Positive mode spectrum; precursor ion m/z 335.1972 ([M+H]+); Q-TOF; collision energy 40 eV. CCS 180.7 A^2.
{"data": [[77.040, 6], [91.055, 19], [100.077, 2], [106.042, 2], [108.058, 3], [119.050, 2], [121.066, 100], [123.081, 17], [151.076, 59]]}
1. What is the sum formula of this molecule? C18H26N2O4
2. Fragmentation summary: 151.076 C9H11O2+, 123.081 C8H11O+, 121.066 C8H9O+, 108.058 C7H8O+, 91.055 C7H7+, 77.040 C6H5+
3. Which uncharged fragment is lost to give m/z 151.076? C9H16N2O2
4. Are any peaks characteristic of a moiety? 91.055 = benzyl/tropylium; 77.040 = phenyl
5. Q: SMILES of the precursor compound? COc1ccc(OC)c(CN(C(=O)C2CN(C)CCO2)C2CC2)c1
6. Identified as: N-cyclopropyl-N-[(2,5-dimethoxyphenyl)methyl]-4-methylmorpholine-2-carboxamide
